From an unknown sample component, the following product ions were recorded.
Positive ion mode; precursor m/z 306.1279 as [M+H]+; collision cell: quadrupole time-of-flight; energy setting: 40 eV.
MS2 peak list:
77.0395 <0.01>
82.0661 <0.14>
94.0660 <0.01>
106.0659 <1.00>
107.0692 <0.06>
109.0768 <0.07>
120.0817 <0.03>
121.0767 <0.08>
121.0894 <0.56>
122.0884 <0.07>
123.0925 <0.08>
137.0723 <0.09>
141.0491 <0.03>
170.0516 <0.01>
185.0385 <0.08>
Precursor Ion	C15H20N3O2S+
Fragments	141.0491 C6H9N2S+; 123.0925 C7H11N2+; 121.0894 C8H11N+; 121.0767 C7H9N2+; 120.0817 C8H10N+; 109.0768 C6H9N2+; 106.0659 C7H8N+
Formula	C15H19N3O2S
Rdbe	8
Smiles	CCc1ccccc1NS(=O)(=O)c1cn2c(n1)CCCC2
